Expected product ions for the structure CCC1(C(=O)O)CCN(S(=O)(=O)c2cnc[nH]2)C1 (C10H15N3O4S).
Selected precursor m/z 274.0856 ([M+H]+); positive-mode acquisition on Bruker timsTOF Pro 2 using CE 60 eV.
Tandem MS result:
>30% | 82.065
5-30% | 98.097, 68.050, 130.991, 96.081, 67.042, 67.029
<5% | 87.002, 69.057, 80.050, 97.089, 79.054, 81.056
Collision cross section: 158.2
